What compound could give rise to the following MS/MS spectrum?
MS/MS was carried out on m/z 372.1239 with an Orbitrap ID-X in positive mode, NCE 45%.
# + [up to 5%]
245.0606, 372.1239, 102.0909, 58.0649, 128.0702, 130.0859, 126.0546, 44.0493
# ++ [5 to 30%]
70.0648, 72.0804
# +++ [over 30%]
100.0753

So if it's [M+H]+, the molecule itself is 372.1239 - 1.0073 = 371.1166 Da.
Even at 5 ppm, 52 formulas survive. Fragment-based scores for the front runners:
C17H23Cl2N3O2 -0.3 ppm, 100%
C10H16F3N7O5 +0.3 ppm, 100%
C16H17N7O2S +0.5 ppm, 100%
C20H18FNO5 -0.7 ppm, 100%
C11H21N3O11 -2.7 ppm, 100%
Fragment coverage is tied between C17H23Cl2N3O2 and C11H21N3O11; the assignment is C17H23Cl2N3O2 (-0.3 ppm, RDBE 7).
What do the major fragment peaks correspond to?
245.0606 C11H15Cl2N2+, loss of C6H9NO2
100.0753 C5H10NO+, loss of C12H14Cl2N2O; methylene-morpholinium
72.0804 C4H10N+, loss of C13H14Cl2N2O2
70.0648 C4H8N+, loss of C13H16Cl2N2O2
This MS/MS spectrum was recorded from CN1CCOC(C(=O)N2CCCN(c3ccc(Cl)c(Cl)c3)CC2)C1, which has the formula C17H23Cl2N3O2.
